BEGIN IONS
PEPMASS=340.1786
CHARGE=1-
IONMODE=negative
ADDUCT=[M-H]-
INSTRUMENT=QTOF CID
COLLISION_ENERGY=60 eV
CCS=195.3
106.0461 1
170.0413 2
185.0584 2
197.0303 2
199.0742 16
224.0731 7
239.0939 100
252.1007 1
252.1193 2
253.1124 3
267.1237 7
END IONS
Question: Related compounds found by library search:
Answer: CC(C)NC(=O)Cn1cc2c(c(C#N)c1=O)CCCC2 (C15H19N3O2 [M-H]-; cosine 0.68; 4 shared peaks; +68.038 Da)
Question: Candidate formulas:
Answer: C13H26F3N5S (-0.7 ppm), C18H23N5O2 (+2.1 ppm), C15H27ClF3N3 (+3.9 ppm), C12H25F2N5O4 (-4.6 ppm), C15H33ClNO3P (-8.2 ppm); 33 CHNOPSFCl formulas within 10 ppm
Question: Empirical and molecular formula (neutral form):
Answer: C18H23N5O2
Question: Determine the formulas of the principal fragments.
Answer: 267.1237 C15H15N4O-; 239.0939 C13H11N4O-
Question: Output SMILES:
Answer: C(=O)(C1CCCN1c1ccc(-c2nc(CC)cc(=O)[nH]2)cn1)N(C)C
